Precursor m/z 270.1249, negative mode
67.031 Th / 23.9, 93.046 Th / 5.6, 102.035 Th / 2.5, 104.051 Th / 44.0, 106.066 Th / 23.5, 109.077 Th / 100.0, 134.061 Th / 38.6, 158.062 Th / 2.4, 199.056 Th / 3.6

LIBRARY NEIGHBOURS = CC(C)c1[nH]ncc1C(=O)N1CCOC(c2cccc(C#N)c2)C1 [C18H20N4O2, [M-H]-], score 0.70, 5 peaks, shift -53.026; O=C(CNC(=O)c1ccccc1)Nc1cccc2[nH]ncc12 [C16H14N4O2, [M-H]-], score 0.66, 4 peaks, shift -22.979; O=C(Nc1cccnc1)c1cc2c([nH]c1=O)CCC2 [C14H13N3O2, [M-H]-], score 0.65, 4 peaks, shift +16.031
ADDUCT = [M-H]-
CANDIDATE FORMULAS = C15H17N3O2 (+0.4 ppm), C7H19ClFN7O (-0.7 ppm), C10H17F4N3O (+5.2 ppm); 20 CHNOPSFCl formulas within 10 ppm
FORMULA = C15H17N3O2
PRECURSOR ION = C15H16N3O2-
FRAGMENTS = 134.061 C8H8NO-, 109.077 C6H9N2-, 104.051 C7H6N-
SMILES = CC(C)n1cc(C(=O)Nc2ccc3c(c2)COC3)cn1
NAME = N-(1,3-dihydro-2-benzofuran-5-yl)-1-(propan-2-yl)-1H-pyrazole-4-carboxamide
INSTRUMENT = Bruker timsTOF Pro 2
COLLISION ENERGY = 40 eV
CCS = 174.5
